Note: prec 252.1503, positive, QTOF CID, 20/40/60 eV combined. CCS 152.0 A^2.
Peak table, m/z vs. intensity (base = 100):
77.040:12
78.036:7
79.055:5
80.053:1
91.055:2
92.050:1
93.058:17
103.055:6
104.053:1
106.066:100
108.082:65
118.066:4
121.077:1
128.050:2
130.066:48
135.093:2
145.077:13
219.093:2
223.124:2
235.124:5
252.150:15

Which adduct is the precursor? [M+H]+
Based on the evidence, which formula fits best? C16H17N3
Q: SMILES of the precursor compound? Cc1ncccc1CNCc1cc2ccccc2[nH]1
